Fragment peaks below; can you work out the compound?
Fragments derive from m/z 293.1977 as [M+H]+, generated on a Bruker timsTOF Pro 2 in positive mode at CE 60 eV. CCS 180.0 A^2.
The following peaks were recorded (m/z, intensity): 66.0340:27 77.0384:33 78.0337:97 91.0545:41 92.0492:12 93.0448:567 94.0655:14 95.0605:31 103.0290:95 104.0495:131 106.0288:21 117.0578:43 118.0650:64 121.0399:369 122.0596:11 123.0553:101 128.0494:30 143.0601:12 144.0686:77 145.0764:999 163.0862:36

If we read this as [M+H]+, the neutral should be 293.1977 - 1.0073 = 292.1904 Da.
A 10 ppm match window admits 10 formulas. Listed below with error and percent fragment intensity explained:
C8H24N10S -0.6 ppm, 3%
C15H24N4O2 +1.7 ppm, 98%
C12H25FN4O3 -2.2 ppm, 2%
C10H25ClN8 +4.6 ppm, 17%
C8H21FN10O +7.0 ppm, 45%
The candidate C15H24N4O2 wins on explained fragment intensity; error +1.7 ppm, RDBE 6.
Formulas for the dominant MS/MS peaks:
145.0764 C9H9N2+, loss of C6H16N2O2
123.0553 C6H7N2O+, loss of C9H18N2O
121.0399 C6H5N2O+, loss of C9H20N2O
104.0495 C7H6N+, loss of C8H19N3O2
93.0448 C5H5N2+, loss of C10H20N2O2
Correct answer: CC(C)CNC(=O)CNC(=O)c1cccnc1NC(C)C with formula C15H24N4O2
